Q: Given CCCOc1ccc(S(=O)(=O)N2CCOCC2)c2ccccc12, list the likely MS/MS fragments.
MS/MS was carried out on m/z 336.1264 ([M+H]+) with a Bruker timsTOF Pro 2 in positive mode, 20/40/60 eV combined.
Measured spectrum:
159.0447 -- 1000
249.0584 -- 969
143.0497 -- 866
185.0968 -- 639
115.0547 -- 510
201.0913 -- 316
131.0496 -- 191
103.0548 -- 99
